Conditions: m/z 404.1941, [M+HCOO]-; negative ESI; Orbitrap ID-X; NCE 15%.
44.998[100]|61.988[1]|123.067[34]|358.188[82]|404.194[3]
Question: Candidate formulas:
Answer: C17H33Cl2F2N (+0.2 ppm), C18H25N5O3 (+0.4 ppm), C10H29N7O5S (+2.3 ppm); 21 CHNOPSFCl formulas within 5 ppm
Question: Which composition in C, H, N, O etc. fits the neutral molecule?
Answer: C18H25N5O3
Question: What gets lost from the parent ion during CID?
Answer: CH2O2 (formic acid from the adduct) to 358.188
Question: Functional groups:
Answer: methoxy; urea; benzene ring
Question: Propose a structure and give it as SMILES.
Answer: COc1ccc(CC(C)CNC(=O)N2CCn3cnnc3C2)cc1OC
